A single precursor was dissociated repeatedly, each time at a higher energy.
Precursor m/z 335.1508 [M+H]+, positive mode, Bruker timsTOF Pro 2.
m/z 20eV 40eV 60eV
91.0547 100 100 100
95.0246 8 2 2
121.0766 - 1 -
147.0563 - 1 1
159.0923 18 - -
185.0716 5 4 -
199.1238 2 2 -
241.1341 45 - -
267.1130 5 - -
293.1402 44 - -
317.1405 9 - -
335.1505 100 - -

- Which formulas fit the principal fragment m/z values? 293.1402 C17H17N4O+, 159.0923 C10H11N2+, 91.0547 C7H7+
- Suggest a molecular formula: C19H18N4O2
- Structure, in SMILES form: c1cccc(Cn2cc(C(=O)Nc3cccc(NC(C)=O)c3)cn2)c1
